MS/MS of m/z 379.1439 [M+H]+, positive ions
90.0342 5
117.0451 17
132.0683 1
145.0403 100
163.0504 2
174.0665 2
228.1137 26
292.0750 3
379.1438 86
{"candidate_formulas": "C13H25ClF2N2O6 (-0.8 ppm), C17H22N4O4S (+1.2 ppm), C12H17F3N8O3 (-2.5 ppm), C23H23O3P (-4.9 ppm), C16H24ClF5O2 (-5.0 ppm); 121 CHNOPSFCl formulas within 10 ppm", "formula": "C17H22N4O4S", "smiles": "O=C(c1cn2ccccc2n1)N1CCCC(S(=O)(=O)N2CCOCC2)C1", "instrument": "Bruker timsTOF Pro 2", "collision_energy": "stepped 20/40/60 eV", "ccs": "184.3"}
